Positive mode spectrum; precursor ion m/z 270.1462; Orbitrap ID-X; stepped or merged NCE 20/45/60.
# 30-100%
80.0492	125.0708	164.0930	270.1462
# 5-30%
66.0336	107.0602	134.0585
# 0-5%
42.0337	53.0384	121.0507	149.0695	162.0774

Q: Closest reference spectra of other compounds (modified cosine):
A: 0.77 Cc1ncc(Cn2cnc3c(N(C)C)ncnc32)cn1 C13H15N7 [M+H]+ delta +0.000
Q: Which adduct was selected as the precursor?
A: [M+H]+
Q: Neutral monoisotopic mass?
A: 269.1389
Q: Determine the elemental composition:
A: C13H15N7
Q: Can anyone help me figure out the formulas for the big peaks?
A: 164.0930 C7H10N5+; 134.0585 C6H6N4+; 107.0602 C6H7N2+
Q: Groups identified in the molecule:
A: imidazole, pyrimidine
Q: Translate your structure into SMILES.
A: Cc1cnc(Cn2cnc3c(N(C)C)ncnc32)cn1
